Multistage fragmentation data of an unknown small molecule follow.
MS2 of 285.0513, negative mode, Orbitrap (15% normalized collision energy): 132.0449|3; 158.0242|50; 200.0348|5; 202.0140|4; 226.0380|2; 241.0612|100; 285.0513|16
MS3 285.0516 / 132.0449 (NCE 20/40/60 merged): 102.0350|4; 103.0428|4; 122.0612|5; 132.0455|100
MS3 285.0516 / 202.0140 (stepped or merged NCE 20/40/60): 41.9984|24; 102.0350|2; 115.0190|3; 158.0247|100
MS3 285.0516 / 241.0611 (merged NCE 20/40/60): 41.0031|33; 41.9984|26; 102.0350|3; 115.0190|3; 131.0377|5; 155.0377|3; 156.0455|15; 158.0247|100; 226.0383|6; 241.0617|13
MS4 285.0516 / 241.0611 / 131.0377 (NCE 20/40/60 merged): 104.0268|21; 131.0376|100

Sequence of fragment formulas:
C14H9N2O5-, minus C6H3NO4 gives C8H6NO-
C14H9N2O5-, minus C4H5NO gives C10H4NO4-
C14H9N2O5-, minus CO2 gives C13H9N2O3-, minus C5H4NO2 gives C8H5NO-
Selected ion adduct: [M-H]-. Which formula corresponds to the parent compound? C14H10N2O5. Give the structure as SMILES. Cc1cc(C(=O)Nc2ccc3oc(C(=O)O)cc3c2)on1.
